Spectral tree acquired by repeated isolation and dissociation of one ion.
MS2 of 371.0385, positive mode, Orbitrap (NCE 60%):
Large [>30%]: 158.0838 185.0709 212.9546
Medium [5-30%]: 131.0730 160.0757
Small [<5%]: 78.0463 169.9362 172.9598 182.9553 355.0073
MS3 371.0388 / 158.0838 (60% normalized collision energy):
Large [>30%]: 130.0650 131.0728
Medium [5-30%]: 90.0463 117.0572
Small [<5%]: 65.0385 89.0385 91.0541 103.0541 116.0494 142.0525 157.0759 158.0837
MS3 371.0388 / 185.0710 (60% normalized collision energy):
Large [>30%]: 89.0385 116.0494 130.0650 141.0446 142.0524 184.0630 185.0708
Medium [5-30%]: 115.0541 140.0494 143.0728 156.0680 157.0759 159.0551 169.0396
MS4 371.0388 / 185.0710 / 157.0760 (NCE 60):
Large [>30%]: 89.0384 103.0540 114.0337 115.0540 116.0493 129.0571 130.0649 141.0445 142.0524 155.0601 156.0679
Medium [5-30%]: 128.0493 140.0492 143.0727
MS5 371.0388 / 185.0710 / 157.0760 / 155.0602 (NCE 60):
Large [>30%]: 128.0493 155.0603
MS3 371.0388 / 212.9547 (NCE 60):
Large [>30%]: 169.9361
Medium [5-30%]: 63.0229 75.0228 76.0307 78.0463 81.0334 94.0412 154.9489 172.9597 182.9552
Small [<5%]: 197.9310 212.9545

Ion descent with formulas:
C18H16BrN2O2+, minus C8H6BrO2 gives C10H10N2+
C18H16BrN2O2+, minus C7H7BrO gives C11H9N2O+, minus CO gives C10H9N2+, minus H2 gives C10H7N2+
C18H16BrN2O2+, minus C10H10N2 gives C8H6BrO2+
Q: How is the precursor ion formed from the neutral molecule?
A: [M+H]+
Q: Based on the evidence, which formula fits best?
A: C18H15BrN2O2
Q: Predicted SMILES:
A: COc1ccc(Br)cc1C(=O)Nc1cccc2nc(C)ccc12
